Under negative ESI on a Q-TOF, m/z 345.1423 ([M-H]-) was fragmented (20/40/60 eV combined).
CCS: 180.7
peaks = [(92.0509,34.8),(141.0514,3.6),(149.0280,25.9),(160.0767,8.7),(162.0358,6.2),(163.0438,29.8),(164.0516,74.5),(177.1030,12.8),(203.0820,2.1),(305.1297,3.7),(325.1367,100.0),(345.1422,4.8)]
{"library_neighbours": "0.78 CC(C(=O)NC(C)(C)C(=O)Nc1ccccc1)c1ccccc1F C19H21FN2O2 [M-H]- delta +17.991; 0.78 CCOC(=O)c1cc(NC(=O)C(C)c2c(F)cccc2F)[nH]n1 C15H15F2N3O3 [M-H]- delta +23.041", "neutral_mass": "346.1493", "candidate_formulas": "C11H22ClF3N6O (0.0 ppm), C19H20F2N2O2 (+0.8 ppm), C18H25ClF2O2 (-4.4 ppm), C11H28Cl2N6S (+6.5 ppm), C15H16F2N8 (+8.6 ppm); 66 CHNOPSFCl formulas within 10 ppm", "formula": "C19H20F2N2O2", "fragments": "325.1367 C19H18FN2O2-; 177.1030 C10H13N2O-; 164.0516 C9H7FNO-; 163.0438 C9H6FNO-; 162.0358 C9H5FNO-; 160.0767 C10H10NO-; 149.0280 C8H4FNO-; 92.0509 C6H6N-", "smiles": "N(C(=O)C(C)(C)NC(=O)C(C)c1c(F)cccc1F)c1ccccc1"}
